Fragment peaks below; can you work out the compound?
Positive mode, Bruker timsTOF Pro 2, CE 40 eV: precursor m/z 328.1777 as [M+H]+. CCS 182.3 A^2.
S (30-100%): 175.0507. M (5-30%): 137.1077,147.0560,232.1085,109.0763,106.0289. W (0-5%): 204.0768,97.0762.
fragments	232.1085 C12H14N3O2+, 175.0507 C9H7N2O2+, 147.0560 C8H7N2O+, 137.1077 C8H13N2+, 109.0763 C6H9N2+
formula	C17H21N5O2
rdbe	10
groups	amide, pyridine, pyrazole
smiles	Cc1cc(C(=O)NCCCn2nc(C)cc2C)c2c(C)noc2n1
